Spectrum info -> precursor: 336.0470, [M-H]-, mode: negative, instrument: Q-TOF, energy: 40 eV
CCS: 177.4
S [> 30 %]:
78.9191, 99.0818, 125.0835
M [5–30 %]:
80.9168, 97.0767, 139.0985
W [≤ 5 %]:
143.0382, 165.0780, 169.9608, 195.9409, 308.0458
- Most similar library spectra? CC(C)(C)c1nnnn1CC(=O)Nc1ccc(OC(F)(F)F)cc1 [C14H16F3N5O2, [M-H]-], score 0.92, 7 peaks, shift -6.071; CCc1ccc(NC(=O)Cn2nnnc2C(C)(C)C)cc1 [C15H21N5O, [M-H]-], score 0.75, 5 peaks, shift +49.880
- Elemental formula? C13H16BrN5O
- Formula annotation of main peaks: 169.9608 C6H5BrN-, 139.0985 C6H11N4-, 125.0835 C5H9N4-, 78.9191 Br-
- Putative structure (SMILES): CC(C)(C)c1nnnn1CC(=O)Nc1ccc(Br)cc1
- Known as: N-(4-bromophenyl)-2-(5-tert-butyl-1H-1,2,3,4-tetrazol-1-yl)acetamide
